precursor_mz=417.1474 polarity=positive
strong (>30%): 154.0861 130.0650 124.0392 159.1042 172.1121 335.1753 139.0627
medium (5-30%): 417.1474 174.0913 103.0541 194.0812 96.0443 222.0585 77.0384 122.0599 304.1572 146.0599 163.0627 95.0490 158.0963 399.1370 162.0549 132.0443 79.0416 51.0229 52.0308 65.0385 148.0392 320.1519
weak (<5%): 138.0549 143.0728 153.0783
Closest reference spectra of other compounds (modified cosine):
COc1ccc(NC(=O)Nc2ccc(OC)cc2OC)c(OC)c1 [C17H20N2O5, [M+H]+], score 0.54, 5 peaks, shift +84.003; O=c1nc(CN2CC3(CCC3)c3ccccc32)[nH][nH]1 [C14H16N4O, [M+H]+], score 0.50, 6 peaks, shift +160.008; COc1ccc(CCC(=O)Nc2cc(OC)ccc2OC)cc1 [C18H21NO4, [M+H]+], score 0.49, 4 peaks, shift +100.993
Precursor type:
[M+H]+
So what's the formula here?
C21H24N2O5S
Tentative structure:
CCCn1cc(S(=O)(=O)CC(=O)Nc2ccc(OC)cc2OC)c2ccccc21
Instrument:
Orbitrap ID-X, MSn scans merged into one pseudo-MS2
Which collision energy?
merged NCE 20/30/40/60
